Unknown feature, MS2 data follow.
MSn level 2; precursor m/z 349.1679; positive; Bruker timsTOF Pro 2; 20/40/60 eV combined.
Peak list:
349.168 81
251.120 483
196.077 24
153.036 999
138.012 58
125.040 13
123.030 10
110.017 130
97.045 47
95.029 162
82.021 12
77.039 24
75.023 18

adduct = [M+H]+
neutral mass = 348.1598
precursor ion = C17H22FN4O3+
fragments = 251.120 C13H16FN2O2+, 153.036 C8H6FO2+, 97.045 C6H6F+, 95.029 C6H4F+
diagnostic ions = 77.039 = phenyl
formula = C17H21FN4O3
rdbe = 9
groups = amide; methoxy; tertiary amine; benzene ring; piperazine; aryl fluoride
smiles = CCc1nc(CN2CCN(C(=O)c3cc(F)ccc3OC)CC2)no1
